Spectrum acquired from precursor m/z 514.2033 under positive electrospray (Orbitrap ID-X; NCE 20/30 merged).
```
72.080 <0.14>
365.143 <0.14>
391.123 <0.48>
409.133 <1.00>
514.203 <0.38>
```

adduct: [M+H]+
candidate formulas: C18H27F4N7O6 (+0.3 ppm), C24H26ClF2N9 (-1.5 ppm), C27H27N7O2S (+2.6 ppm); 167 CHNOPSFCl formulas within 5 ppm
formula: C27H27N7O2S
precursor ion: C27H28N7O2S+
fragments: 391.123 C21H19N4O2S+, 365.143 C20H21N4OS+, 72.080 C4H10N+
class: Diazanaphthalenes / Naphthyridines
groups: amide; tertiary amine; benzene ring; pyridine; thiazole
smiles: Cc1cnc(CNC(=O)c2c(=O)c3ccc(N4CCCN(C)CC4)nc3n3c2sc2ccccc23)cn1
